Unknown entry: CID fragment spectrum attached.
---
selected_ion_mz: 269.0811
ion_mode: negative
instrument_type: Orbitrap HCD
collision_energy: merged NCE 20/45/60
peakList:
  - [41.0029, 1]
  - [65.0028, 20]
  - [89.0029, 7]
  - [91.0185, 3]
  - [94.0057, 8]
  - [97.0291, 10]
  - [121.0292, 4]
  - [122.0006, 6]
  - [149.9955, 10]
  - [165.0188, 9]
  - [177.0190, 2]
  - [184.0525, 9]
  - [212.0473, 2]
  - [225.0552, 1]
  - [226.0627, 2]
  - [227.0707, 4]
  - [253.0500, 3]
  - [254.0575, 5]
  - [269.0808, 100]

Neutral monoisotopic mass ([M-H]-): 269.0811 + 1.0073 = 270.0884 Da
5 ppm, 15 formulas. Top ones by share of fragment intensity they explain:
C10H15N4O3P +0.7 ppm, 73%
C16H14O4 -3.1 ppm, 100%
C7H16FN4O4P -3.5 ppm, 78%
Fragment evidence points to C16H14O4; deviation -3.1 ppm, 10 rings plus double bonds.
The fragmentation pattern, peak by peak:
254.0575 C15H10O4-, loss of a methyl radical (CH3)
184.0525 C12H8O2-, loss of C4H5O2
165.0188 C8H5O4-, loss of C8H8
149.9955 C7H2O4-, loss of C9H11
122.0006 C6H2O3-, loss of C10H11O
121.0292 C7H5O2-, loss of C9H8O2
97.0291 C5H5O2-, loss of C11H8O2
94.0057 C5H2O2-, loss of C11H11O2
89.0029 C6HO-, loss of C10H12O3
What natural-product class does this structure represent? Shikimates and Phenylpropanoids / Flavonoids / Flavanones
Which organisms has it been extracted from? Boesenbergia rotunda, Alpinia mutica and others
The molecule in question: Alpinetin (C16H14O4), SMILES COc1cc(O)cc2c1C(=O)CC(c1ccccc1)O2.
Spatial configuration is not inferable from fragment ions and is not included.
